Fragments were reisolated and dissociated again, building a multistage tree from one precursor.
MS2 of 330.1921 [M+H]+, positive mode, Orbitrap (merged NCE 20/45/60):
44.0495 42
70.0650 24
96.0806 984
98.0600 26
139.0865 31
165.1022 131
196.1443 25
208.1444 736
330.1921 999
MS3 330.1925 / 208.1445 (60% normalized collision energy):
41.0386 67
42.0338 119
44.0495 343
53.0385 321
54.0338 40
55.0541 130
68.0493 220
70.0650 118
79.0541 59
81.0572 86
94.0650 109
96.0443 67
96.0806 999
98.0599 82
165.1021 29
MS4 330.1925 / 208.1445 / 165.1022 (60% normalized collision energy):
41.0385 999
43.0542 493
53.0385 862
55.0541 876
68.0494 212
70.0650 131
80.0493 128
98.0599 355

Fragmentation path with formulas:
C17H24N5O2+, minus C6H6N2O gives C11H18N3O+, minus C2H5N gives C9H13N2O+
FORMULA	C17H23N5O2
SMILES	CC(C)c1nnc(C2CCN(CC(=O)Nc3cccnc3)CC2)o1
